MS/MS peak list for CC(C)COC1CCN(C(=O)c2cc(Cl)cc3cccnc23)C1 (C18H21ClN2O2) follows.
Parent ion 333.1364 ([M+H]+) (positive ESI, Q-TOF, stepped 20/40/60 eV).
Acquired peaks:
peak_mz | norm. int. | label
:-: | :-: | :-:
190.0066 | 100 | C10H5ClNO+
333.1374 | 62 | C18H22ClN2O2+
162.0112 | 51 | C9H5ClN+
127.0421 | 12 | C9H5N+
126.0343 | 5 | C9H4N+
